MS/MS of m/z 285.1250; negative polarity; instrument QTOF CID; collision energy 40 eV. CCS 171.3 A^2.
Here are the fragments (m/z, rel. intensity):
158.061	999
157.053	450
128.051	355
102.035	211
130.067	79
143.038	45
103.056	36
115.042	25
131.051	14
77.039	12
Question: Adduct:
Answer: [M-H]-
Question: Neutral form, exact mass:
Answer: 286.1317
Question: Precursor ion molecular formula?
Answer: C16H17N2O3-
Question: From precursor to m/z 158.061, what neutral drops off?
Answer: C6H9NO2
Question: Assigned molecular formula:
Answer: C16H18N2O3
Question: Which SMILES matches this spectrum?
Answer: Cn1c(C(=O)NCC2CCCO2)cc(=O)c2ccccc21
